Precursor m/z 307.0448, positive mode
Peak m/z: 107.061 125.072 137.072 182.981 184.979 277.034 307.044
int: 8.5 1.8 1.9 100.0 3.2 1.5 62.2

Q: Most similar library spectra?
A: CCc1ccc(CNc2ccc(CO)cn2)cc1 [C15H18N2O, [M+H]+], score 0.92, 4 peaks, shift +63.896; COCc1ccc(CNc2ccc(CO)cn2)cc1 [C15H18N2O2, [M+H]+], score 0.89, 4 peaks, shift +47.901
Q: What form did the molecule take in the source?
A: [M+H]+
Q: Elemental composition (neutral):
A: C14H15BrN2O
Q: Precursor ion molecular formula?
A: C14H16BrN2O+
Q: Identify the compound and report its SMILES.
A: Cc1ccc(CNc2ccc(CO)cn2)c(Br)c1
Q: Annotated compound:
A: (6-{[(2-bromo-4-methylphenyl)methyl]amino}pyridin-3-yl)methanol
Q: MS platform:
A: Bruker timsTOF Pro 2
Q: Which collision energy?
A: 20 eV
Q: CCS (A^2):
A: 161.6
